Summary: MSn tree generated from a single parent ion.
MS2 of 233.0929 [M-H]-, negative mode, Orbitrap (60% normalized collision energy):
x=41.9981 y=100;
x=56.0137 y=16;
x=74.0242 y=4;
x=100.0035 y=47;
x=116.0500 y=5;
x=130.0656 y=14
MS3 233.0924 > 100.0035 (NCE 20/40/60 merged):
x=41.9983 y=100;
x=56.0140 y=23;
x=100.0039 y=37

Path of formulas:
C12H13N2O3- -(C9H11N)-> C3H2NO3-
Neutral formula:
C12H14N2O3
Which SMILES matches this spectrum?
O=C(O)CNC(=O)N1CCc2ccccc2C1
